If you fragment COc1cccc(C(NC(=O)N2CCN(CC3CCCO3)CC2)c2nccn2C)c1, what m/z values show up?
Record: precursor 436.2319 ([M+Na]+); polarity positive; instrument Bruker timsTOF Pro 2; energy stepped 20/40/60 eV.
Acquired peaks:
[160.0757, 8] / [186.0768, 20] / [201.1039, 100] = C12H13N2O+ / [266.0843, 9] / [266.0932, 12] / [266.0981, 11] / [436.2337, 44] = C22H31N5NaO3+
Ion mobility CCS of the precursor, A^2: 203.7
